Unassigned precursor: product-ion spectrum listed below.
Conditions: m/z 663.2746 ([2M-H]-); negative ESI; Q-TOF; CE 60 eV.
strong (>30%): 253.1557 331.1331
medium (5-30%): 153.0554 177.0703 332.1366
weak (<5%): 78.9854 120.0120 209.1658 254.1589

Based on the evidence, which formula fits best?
C14H24N2O5S
What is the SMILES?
CS(=O)(=O)N1CCCN(C(=O)C2CCCC(C(=O)O)C2)CC1
